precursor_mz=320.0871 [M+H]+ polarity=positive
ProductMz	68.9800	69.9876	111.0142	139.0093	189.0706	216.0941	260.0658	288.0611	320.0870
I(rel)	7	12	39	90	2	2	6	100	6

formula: C15H14FN3O2S
fragments: 288.0611 C14H11FN3OS+, 260.0658 C13H11FN3S+, 111.0142 C5H5NS+
groups: methoxy; benzene ring; thiazole; aryl fluoride
name: 3-(4-fluoro-3-methylphenyl)-5-[2-(methoxymethyl)-4-methyl-1,3-thiazol-5-yl]-1,2,4-oxadiazole
smiles: COCc1nc(C)c(-c2nc(-c3ccc(F)c(C)c3)no2)s1
instrument: Bruker timsTOF Pro 2
collision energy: stepped 20/40/60 eV
ccs: 178.8
